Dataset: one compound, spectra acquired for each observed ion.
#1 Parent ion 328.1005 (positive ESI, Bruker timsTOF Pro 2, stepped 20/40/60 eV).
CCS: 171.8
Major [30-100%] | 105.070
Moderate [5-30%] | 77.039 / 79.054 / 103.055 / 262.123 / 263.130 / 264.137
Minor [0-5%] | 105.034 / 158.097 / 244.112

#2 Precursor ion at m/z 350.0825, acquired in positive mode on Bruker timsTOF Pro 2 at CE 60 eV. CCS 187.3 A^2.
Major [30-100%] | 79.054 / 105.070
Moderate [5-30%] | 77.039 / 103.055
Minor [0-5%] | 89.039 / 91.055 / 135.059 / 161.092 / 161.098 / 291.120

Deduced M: 327.0932 from 328.1005 as [M+H]+; 327.0933 from 350.0825 as [M+Na]+.
1. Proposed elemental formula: C18H17NO3S
2. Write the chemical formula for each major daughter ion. from the [M+Na]+ precursor, 105.070 C8H9+, 103.055 C8H7+, 79.054 C6H7+, 77.039 C6H5+
3. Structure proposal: Cc1cccc(CS(=O)(=O)Cc2cc(-c3ccccc3)on2)c1
4. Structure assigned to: 3-{[(3-methylphenyl)methanesulfonyl]methyl}-5-phenyl-1,2-oxazole
